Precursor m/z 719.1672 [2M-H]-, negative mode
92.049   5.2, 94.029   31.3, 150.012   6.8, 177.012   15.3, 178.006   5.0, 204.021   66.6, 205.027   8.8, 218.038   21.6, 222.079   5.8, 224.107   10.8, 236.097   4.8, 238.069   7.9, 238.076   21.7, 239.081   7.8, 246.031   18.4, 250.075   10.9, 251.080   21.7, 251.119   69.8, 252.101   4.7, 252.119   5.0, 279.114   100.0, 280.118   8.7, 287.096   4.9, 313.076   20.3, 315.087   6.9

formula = C18H17ClN2O4
smiles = CC(C(=O)O)N(C(=O)c1ccc(Oc2ccncc2)c(Cl)c1)C1CC1
instrument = Bruker timsTOF Pro 2
collision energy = 60 eV
ccs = 277.9
